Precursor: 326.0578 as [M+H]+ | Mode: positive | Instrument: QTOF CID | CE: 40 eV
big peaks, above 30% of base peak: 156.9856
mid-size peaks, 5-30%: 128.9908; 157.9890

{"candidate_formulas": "C18H12ClNO3 (-0.1 ppm), C8H10ClF2N7O3 (+1.1 ppm), C13H12ClF4NO2 (+3.9 ppm), C15H11F3NO2P (+7.9 ppm); 85 CHNOPSFCl formulas within 10 ppm", "formula": "C13H12ClF4NO2", "fragments": "156.9856 C7H3ClFO+", "smiles": "O=C(c1ccc(F)c(Cl)c1)N1CCC(O)(C(F)(F)F)CC1", "name": "1-(3-chloro-4-fluorobenzoyl)-4-(trifluoromethyl)piperidin-4-ol"}
